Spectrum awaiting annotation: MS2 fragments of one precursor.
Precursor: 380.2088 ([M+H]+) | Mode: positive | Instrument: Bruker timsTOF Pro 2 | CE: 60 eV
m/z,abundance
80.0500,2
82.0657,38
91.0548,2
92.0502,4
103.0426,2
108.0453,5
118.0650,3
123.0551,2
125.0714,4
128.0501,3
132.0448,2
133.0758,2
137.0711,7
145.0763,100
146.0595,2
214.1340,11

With [M+H]+ as the ion type, we get M = 380.2088 - 1.0073 = 379.2015.
Accurate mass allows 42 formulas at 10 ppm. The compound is C21H25N5O2 (+1.8 ppm, 12 rings plus double bonds).
Subformula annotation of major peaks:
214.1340 C13H16N3+, loss of C8H10N2O2
145.0763 C9H9N2+, loss of C12H17N3O2
137.0711 C7H9N2O+, loss of C14H17N3O
108.0453 C6H6NO+, loss of C15H20N4O
82.0657 C5H8N+, loss of C16H18N4O2
Output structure n1(C)c(CN2CCC(Oc3ccnc(CNC(C)=O)c3)C2)nc2ccccc21, formula C21H25N5O2.
